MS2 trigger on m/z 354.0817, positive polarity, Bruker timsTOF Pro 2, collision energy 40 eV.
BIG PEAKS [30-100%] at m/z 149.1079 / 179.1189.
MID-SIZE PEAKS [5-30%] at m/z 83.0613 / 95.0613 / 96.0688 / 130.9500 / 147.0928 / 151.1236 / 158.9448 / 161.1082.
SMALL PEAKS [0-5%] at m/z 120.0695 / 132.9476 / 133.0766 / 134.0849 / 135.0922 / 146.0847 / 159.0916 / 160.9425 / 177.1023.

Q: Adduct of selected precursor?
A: [M+H]+
Q: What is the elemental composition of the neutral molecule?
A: C15H20BrN3O2
Q: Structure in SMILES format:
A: Cn1ccnc1C(NCc1ccc(Br)o1)C1CCOCC1
